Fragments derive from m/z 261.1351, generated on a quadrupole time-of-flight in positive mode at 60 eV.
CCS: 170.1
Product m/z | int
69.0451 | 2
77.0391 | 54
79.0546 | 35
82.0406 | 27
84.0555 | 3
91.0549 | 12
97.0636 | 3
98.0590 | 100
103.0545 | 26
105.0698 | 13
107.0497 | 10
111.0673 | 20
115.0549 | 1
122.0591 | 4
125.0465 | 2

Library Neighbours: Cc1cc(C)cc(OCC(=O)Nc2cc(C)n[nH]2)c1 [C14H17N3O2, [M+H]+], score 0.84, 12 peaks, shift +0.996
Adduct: [M+H]+
Formula: C13H16N4O2
Fragments: 111.0673 C4H7N4+, 107.0497 C7H7O+, 105.0698 C8H9+, 103.0545 C8H7+, 91.0549 C7H7+, 82.0406 C3H4N3+, 79.0546 C6H7+, 77.0391 C6H5+
Rdbe: 8
Name: 2-(4-ethylphenoxy)-N-(5-methyl-1H-1,2,4-triazol-3-yl)acetamide
Smiles: [nH]1nc(NC(=O)COc2ccc(CC)cc2)nc1C
